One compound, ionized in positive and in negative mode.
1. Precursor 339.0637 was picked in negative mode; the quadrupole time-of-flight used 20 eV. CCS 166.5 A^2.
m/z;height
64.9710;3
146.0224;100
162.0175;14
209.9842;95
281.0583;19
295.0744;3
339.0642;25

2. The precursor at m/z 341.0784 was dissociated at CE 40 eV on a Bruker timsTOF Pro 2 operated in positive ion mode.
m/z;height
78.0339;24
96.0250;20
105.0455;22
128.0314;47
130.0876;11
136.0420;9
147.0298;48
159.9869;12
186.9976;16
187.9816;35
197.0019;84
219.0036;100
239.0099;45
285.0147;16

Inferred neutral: 340.0710 from 339.0637 as [M-H]-, 340.0711 from 341.0784 as [M+H]+
{"formula": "C12H15F3N2O4S", "fragments": "from the [M-H]- precursor, 295.0744 C11H14F3N2O2S-; 281.0583 C10H12F3N2O2S-; 209.9842 C6H3F3NO2S-; 146.0224 C6H3F3N-; 64.9710 HO2S-", "smiles": "CCC(C)N(CC(=O)O)S(=O)(=O)c1cccnc1C(F)(F)F"}
